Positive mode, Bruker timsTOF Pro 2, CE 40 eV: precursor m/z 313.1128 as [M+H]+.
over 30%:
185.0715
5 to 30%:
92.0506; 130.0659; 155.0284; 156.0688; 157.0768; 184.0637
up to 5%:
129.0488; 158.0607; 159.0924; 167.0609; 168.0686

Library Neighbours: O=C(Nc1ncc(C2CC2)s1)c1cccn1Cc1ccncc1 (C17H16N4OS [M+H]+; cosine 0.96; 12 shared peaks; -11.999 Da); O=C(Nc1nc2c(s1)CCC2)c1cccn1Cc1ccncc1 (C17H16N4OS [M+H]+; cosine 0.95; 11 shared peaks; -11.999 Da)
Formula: C16H16N4OS
Fragments: 185.0715 C11H9N2O+, 184.0637 C11H8N2O+, 157.0768 C10H9N2+, 155.0284 C6H7N2OS+, 92.0506 C6H6N+
Smiles: C(c1ccncc1)n1cccc1C(=O)Nc1ncc(CC)s1
